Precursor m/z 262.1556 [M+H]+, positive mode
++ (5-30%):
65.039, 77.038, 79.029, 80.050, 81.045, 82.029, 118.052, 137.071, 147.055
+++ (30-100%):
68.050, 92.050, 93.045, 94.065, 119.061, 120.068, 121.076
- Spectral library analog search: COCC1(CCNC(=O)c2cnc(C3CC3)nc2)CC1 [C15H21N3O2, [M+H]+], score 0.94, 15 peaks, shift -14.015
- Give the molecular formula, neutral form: C14H19N3O2
- Annotated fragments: 121.076 C7H9N2+; 120.068 C7H8N2+; 119.061 C7H7N2+; 94.065 C6H8N+; 93.045 C5H5N2+; 92.050 C6H6N+; 81.045 C4H5N2+; 68.050 C4H6N+
- Elucidated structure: O=C(NCC1CCCOC1)c1cnc(C2CC2)nc1
- Instrument: Bruker timsTOF Pro 2
- Which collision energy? 60 eV
- CCS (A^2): 167.4
